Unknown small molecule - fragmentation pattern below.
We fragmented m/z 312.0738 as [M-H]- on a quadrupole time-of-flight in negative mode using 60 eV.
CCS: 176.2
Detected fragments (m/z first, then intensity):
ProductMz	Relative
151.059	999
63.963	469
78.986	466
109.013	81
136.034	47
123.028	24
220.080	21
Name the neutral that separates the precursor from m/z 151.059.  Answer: C5H7NO3S. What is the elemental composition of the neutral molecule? C14H19NO3S2. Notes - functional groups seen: amide; thiophene. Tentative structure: CC1CCc2c(C(=O)NC3CCS(=O)(=O)C3)csc2C1. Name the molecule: N-(1,1-dioxo-1lambda6-thiolan-3-yl)-6-methyl-4,5,6,7-tetrahydro-1-benzothiophene-3-carboxamide.
